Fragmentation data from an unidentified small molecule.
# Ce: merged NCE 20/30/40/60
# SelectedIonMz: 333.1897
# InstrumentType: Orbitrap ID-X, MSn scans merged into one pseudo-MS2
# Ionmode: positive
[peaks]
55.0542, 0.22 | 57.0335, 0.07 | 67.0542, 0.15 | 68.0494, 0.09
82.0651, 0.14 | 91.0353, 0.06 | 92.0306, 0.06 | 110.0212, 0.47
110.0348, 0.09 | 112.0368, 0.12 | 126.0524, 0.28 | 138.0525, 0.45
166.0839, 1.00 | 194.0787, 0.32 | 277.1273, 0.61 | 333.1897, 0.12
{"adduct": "[M+H]+", "neutral_mass": "332.1824", "precursor_ion": "C15H24F3N4O+", "fragments": "277.1273 C11H16F3N4O+, 166.0839 C7H11F3N+, 110.0212 C3H3F3N+", "neutral_losses": "C4H8 (butene) to 277.1273", "formula": "C15H23F3N4O", "rdbe": "5", "groups": "amide, tertiary amine, piperidine, pyrazole, trifluoromethyl", "smiles": "CC(C)(C)n1cc(NC(=O)C2CCCN(CC(F)(F)F)C2)cn1"}
